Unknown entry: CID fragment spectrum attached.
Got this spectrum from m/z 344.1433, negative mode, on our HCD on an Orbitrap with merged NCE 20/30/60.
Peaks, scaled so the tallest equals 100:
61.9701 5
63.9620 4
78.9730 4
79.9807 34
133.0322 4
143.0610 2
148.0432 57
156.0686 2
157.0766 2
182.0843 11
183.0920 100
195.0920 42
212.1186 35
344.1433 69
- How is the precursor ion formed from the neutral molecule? [M-H]-
- Elemental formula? C18H23N3O2S
- Structure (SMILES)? O=S(=O)(CCC1CC1)N1CCCC1c1ncc(-c2ccccc2)[nH]1
